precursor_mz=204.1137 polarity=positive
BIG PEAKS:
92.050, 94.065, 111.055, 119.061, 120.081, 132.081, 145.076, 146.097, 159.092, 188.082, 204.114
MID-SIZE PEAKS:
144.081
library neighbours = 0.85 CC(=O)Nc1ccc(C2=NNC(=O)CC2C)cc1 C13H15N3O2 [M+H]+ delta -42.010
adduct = [M+H]+
candidate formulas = C11H13N3O (+2.8 ppm), C8H14FN3O2 (-2.9 ppm)
formula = C11H13N3O
precursor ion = C11H14N3O+
fragments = 159.092 C10H11N2+, 119.061 C7H7N2+, 111.055 C5H7N2O+
smiles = C1(c2ccc(N)cc2)=NNC(=O)CC1C
instrument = Orbitrap ID-X
collision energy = NCE 45
